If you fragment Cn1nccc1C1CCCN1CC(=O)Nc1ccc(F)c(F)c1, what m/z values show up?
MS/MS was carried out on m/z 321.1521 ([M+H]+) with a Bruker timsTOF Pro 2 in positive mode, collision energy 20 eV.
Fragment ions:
m/z = 82.0662, 83.0613, 95.0613, 123.0922, 135.0922, 142.0472, 164.1190, 199.0687, 239.0999, 321.1529
INTENSITY = 3, 6, 4, 17, 87, 5, 51, 14, 100, 81
CCS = 173.1
